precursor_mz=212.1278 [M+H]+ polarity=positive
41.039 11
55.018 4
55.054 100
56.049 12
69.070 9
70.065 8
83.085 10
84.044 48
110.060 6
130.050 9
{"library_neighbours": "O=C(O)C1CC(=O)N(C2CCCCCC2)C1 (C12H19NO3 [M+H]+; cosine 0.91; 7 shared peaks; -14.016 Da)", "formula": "C11H17NO3", "diagnostic_ions": "70.065 = pyrrolinium (proline/pyrrolidine immonium)", "smiles": "O=C(O)C1CC(=O)N(C2CCCCC2)C1", "instrument": "Orbitrap ID-X", "collision_energy": "NCE 60%"}
